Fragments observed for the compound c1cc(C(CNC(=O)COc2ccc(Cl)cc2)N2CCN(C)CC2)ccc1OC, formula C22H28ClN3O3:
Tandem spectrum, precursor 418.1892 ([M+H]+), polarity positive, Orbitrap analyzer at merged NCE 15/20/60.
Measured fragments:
intense:
318.089 [C17H17ClNO3+]; 101.107 [C5H13N2+]; 141.010 [C7H6ClO+]
moderate:
418.189 [C22H29ClN3O3+]; 113.015 [C6H6Cl+]; 162.091 [C10H12NO+]; 131.073 [C9H9N+]; 147.080 [C10H11O+]; 121.065 [C8H9O+]; 135.080 [C9H11O+]; 147.067; 150.091 [C9H12NO+]; 139.006; 160.075 [C10H10NO+]
faint:
58.065 [C3H8N+]; 95.049 [C6H7O+]; 134.072; 130.065 [C9H8N+]; 105.070 [C8H9+]; 129.010 [C6H6ClO+]
